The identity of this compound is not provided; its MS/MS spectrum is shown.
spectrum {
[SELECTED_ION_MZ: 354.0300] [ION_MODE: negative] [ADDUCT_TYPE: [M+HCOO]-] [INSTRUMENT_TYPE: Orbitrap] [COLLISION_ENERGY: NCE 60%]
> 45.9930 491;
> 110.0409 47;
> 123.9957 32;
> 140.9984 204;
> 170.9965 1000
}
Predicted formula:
C13H9ClFN3O3
Tentative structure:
O=C(Nc1ccc(F)cc1)Nc1ccc(Cl)c([N+](=O)[O-])c1
Identified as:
DTHIB
